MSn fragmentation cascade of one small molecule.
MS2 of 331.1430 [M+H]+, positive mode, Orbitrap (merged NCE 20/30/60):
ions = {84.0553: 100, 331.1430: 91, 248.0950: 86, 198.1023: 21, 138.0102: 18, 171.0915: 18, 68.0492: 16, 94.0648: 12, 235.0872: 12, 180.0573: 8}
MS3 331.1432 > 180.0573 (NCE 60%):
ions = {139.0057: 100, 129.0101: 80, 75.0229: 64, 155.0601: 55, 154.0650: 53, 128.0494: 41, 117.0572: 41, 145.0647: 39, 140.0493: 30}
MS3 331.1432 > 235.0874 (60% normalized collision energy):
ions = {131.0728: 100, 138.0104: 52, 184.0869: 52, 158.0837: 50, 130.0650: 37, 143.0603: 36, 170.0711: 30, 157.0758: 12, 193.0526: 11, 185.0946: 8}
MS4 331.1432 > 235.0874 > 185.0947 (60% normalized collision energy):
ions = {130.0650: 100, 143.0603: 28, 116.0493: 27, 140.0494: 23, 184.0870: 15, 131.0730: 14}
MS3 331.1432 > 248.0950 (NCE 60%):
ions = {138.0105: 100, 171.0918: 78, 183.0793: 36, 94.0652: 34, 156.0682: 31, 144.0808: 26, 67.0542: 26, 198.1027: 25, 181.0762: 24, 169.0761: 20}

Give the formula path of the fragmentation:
C16H20ClN6+ -(C4H6N3)-> C12H14ClN3+ -(CH3Cl)-> C11H11N3+
C16H20ClN6+ -(C3H5N3)-> C13H15ClN3+
Formula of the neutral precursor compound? C16H19ClN6
What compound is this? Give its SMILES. CC(C)c1c(NCc2cnnn2C)cnn1-c1ccccc1Cl
